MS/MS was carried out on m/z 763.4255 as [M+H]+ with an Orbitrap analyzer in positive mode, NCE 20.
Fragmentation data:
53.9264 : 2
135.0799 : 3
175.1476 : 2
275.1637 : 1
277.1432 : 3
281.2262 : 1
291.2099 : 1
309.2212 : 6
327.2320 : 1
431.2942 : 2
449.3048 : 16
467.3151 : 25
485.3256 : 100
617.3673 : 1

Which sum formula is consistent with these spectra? C41H62O13. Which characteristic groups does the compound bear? ketone; alcohol; glycoside; steroid-type tetracycle. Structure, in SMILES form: C1(C)(C2C(O)CC3(C)C4CC=C5C(CCC(OC6OCC(O)C(O)C6OC6OC(C)C(O)C(O)C6O)C5(C)C)C4(C)C(=O)CC23C)OC(C(C)C)=CC1=O. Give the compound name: Picfeltarraenin IA. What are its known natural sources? Picria felterrae.
